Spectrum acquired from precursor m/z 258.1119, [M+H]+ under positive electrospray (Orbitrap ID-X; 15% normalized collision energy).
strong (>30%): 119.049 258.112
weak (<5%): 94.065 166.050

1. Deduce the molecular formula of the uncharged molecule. C15H15NO3
2. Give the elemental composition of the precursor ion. C15H16NO3+
3. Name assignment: tolmetin
4. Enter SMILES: Cc1ccc(C(=O)c2ccc(CC(=O)O)n2C)cc1
